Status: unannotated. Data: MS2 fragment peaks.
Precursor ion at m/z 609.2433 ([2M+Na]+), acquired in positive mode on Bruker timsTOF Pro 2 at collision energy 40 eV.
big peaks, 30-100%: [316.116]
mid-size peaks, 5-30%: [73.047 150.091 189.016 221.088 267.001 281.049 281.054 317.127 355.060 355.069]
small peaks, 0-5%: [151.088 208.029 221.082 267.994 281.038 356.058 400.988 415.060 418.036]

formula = C15H19NO5
smiles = CC(C)CN(CCC(=O)O)C(=O)c1cccc2c1OCO2
